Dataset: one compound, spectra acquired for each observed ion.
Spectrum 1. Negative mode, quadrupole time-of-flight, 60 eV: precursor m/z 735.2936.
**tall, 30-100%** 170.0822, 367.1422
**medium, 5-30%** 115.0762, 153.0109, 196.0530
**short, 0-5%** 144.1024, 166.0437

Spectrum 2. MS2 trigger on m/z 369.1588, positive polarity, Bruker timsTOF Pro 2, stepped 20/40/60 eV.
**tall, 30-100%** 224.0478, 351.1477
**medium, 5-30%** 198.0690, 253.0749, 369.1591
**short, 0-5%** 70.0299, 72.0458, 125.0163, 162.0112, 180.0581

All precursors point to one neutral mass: 368.1504 from 735.2936 as [2M-H]-, 368.1515 from 369.1588 as [M+H]+.
{"formula": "C18H25ClN2O4", "fragments": "from the [2M-H]- precursor, 367.1422 C18H24ClN2O4-, 196.0530 C10H11ClNO-, 170.0822 C8H12NO3-, 153.0109 C8H6ClO-, 115.0762 C6H11O2-", "smiles": "c1ccc(C2CN(C(=O)NCC(CC(C)C)C(=O)O)CCO2)cc1Cl", "name": "2-({[2-(3-chlorophenyl)morpholine-4-carbonyl]amino}methyl)-4-methylpentanoic acid"}
